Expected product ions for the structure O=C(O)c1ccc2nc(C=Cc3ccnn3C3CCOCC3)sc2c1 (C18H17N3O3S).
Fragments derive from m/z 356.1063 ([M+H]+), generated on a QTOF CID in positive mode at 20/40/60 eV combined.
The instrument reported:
picco 109.012: 4, picco 199.046: 9, picco 244.042: 6, picco 254.038: 7, picco 272.050: 84 [C13H10N3O2S+],
picco 284.049: 22, picco 356.106: 100
CCS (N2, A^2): 193.1
